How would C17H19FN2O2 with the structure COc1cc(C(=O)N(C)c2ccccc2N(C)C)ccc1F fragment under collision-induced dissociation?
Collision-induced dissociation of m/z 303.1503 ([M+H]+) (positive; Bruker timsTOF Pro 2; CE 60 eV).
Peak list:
mz,intensity,formula
75.024,24,
77.039,48,
95.030,100,C6H4F+
97.045,15,C6H6F+
110.017,57,C6H3FO+
125.040,44,C7H6FO+
